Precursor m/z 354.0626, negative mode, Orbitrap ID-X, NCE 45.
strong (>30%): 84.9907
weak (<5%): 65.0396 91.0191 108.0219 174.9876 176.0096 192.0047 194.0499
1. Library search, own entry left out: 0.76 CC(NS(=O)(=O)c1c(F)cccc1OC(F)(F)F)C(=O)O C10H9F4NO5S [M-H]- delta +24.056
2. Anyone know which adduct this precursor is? [M-H]-
3. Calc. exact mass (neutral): 355.0701
4. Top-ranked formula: C13H16F3NO5S
5. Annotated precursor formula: C13H15F3NO5S-
6. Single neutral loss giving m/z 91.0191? C7H12F3NO4S
7. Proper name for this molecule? 2-{[3-(methoxymethyl)pyrrolidin-1-yl]sulfonyl}-3-(trifluoromethoxy)phenol
8. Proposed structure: COCC1CCN(S(=O)(=O)c2c(O)cccc2OC(F)(F)F)C1
